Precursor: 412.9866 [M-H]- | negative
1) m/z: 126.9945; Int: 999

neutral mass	413.9933
formula	C16H15ClN2O3S3
precursor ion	C16H14ClN2O3S3-
smiles	CSc1nc2ccc(S(=O)(=O)NCCOc3ccc(Cl)cc3)cc2s1
instrument	Orbitrap ID-X
collision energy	NCE 60
